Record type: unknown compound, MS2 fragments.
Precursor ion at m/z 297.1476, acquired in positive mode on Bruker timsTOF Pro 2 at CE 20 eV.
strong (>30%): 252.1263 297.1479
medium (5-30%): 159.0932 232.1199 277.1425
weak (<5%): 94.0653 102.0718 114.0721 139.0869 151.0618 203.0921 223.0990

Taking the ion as [M+H]+, the neutral mass is 297.1476 - 1.0073 = 296.1403 Da.
Elemental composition C12H17FN6O2 (+2.1 ppm, RDBE 7), picked from 29 formulas within 10 ppm.
Fragments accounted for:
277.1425 C12H17N6O2+, loss of hydrogen fluoride (FH)
252.1263 C11H15FN5O+, loss of formamide (or NH3 + CO) (CH3NO)
223.0990 C10H12FN4O+, loss of C2H6N2O
159.0932 C7H12FN2O+, loss of C5H6N4O
151.0618 C6H7N4O+, loss of C6H11FN2O
139.0869 C7H11N2O+, loss of C5H7FN4O
114.0721 C6H9FN+, loss of C6H9N5O2
Product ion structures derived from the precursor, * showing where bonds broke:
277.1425 *C1CC(CNC(=O)c2nccnc2N)N(CC(N)=O)C1
252.1263 *CN1CC(F)CC1CNC(=O)c1nccnc1N
159.0932 *CC1CC(F)CN1CC(N)=O
151.0618 *CNC(=O)c1nccnc1N
Confirmed: NC(=O)CN1CC(F)CC1CNC(=O)c1nccnc1N (C12H17FN6O2).
